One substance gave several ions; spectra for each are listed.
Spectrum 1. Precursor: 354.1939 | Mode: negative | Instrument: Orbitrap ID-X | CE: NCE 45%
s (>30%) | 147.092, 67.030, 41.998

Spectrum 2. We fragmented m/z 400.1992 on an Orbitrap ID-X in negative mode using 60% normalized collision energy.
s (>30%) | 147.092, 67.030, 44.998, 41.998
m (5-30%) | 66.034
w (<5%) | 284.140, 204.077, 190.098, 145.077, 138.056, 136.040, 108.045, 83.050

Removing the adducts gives 355.2012 from 354.1939 as [M-H]-; 355.2010 from 400.1992 as [M+HCOO]-.
Formula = C19H25N5O2
Fragments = from the [M+HCOO]- precursor, 147.092 C9H11N2-; 138.056 C7H8NO2-; 67.030 C3H3N2-; 66.034 C4H4N-; 41.998 CNO-
Smiles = Cc1nc(C2CC2)nc(C)c1C(=O)NC1CC(Cn2cccn2)CC1O
